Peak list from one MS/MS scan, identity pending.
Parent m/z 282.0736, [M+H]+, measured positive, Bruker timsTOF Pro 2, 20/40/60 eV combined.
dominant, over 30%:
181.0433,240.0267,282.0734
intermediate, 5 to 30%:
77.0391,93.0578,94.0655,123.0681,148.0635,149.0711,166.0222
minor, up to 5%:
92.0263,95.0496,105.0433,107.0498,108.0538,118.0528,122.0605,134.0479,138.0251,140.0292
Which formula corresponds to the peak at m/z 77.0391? C6H5+. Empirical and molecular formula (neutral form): C12H15N3OS2. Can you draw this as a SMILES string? COc1cccc(Nc2nnc(SC(C)C)s2)c1.
